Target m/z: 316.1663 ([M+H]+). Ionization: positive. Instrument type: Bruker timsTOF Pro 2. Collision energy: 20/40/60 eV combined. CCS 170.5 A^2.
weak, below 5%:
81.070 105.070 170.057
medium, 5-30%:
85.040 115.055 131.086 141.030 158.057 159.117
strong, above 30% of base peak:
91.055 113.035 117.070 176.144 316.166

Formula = C17H21N3O3
Fragments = 176.144 C12H18N+, 159.117 C12H15+, 141.030 C5H5N2O3+, 117.070 C9H9+, 115.055 C9H7+, 113.035 C4H5N2O2+, 91.055 C7H7+, 85.040 C3H5N2O+
Diagnostic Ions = 91.055 = benzyl/tropylium
Smiles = O=C1CNC(=O)N1CC(=O)N1CCCC1CCc1ccccc1
